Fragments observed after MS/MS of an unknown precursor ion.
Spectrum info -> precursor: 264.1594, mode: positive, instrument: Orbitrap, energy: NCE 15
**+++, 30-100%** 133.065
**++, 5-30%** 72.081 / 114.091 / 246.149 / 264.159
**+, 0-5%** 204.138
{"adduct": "[M+H]+", "formula": "C15H21NO3", "groups": "carboxylic acid, amide, benzene ring", "smiles": "CCc1ccc(C(=O)N(CCC(=O)O)C(C)C)cc1"}
